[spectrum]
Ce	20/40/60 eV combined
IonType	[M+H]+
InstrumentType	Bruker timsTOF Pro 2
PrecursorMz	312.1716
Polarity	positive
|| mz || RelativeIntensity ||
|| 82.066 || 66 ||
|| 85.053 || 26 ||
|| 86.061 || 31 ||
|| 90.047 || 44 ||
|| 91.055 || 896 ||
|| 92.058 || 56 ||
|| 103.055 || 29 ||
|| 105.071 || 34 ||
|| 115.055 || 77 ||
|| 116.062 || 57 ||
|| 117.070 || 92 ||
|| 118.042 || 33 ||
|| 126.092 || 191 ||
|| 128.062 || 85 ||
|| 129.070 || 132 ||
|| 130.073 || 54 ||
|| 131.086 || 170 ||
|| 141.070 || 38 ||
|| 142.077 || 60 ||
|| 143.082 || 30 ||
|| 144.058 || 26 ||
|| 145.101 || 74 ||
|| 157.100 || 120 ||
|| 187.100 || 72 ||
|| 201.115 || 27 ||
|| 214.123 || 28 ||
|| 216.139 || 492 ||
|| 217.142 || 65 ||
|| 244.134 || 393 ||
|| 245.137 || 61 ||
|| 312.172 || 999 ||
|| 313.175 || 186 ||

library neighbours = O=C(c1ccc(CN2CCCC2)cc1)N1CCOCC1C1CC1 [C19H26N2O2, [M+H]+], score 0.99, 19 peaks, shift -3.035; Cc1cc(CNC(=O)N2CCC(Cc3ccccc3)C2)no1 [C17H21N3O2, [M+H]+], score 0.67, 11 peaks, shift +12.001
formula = C18H21N3O2
groups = amide, benzene ring, morpholine, imidazole
smiles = n1(Cc2ccc(C(=O)N3CCOCC3C3CC3)cc2)ccnc1
